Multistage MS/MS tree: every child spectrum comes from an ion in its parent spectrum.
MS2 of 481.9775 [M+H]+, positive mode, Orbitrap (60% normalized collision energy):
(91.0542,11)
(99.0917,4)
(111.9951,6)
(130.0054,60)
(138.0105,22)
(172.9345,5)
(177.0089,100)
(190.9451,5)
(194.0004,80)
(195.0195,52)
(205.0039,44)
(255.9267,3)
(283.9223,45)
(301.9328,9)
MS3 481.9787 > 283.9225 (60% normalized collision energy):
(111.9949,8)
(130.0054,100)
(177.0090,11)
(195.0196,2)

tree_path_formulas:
C18H15BrCl2N5O2+ -(C9H11ClN2O)-> C9H4BrClN3O+
- Which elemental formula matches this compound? C18H14BrCl2N5O2
- Enter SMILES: CNC(=O)c1cc(Cl)cc(C)c1NC(=O)c1cc(Br)nn1-c1ncccc1Cl
- Any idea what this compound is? Chlorantraniliprole
